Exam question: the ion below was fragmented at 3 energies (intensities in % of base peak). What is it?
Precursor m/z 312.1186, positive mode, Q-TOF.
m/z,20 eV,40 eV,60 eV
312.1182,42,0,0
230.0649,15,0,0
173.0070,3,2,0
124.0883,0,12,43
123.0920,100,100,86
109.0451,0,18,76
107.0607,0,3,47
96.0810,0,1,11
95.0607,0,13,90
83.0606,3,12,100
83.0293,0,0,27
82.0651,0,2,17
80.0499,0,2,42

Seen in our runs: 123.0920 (C7H11N2+) tops the low-energy scan, 83.0606 (C4H7N2+) tops the high-energy scan.
Q: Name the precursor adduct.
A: [M+H]+
Q: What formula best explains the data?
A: C14H18FN3O2S
Q: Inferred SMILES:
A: Cc1cc(F)cc(S(=O)(=O)NC(C)(C)c2cnn(C)c2)c1
